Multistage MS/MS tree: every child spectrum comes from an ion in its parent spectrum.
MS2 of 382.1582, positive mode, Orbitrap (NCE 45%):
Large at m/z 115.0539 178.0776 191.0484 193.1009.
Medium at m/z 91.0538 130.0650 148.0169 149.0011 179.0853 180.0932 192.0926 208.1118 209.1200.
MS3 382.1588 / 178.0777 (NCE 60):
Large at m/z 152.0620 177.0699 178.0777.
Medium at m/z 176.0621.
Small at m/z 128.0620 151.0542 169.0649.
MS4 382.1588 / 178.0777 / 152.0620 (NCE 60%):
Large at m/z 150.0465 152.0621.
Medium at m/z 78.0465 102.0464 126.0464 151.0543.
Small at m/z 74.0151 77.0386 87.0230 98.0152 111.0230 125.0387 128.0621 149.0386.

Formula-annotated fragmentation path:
C21H24N3O2S+, minus C7H14N3O2S gives C14H10+, minus C2H2 gives C12H8+
adduct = [M+H]+
formula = C21H23N3O2S
smiles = c1c(S(=O)(=O)N2Cc3ccccc3C(c3ccccc3)C2)ncn1C(C)C
